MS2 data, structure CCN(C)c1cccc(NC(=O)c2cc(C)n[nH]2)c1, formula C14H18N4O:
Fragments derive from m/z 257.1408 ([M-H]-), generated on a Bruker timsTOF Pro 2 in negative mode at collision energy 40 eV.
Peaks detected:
short [≤ 5 %] at m/z 119.0614 [C7H7N2-] / 150.1054 / 157.0780 [C10H9N2-].
medium [5–30 %] at m/z 133.0410 / 143.0611 [C9H7N2-] / 149.1063 / 173.1073.
tall [> 30 %] at m/z 81.0466 [C4H5N2-] / 227.0942 [C12H11N4O-].
CCS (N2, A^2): 170.0
